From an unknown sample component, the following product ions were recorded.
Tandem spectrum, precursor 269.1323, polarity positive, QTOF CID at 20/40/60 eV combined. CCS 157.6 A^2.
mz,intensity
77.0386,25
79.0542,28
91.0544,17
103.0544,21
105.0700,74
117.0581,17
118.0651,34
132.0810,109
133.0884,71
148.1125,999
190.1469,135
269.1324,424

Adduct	[M+H]+
Precursor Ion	C13H21N2O2S+
Diagnostic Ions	77.0386 = phenyl
Formula	C13H20N2O2S
Rdbe	5
Smiles	Cc1cccc(N2CCN(S(C)(=O)=O)CC2)c1C
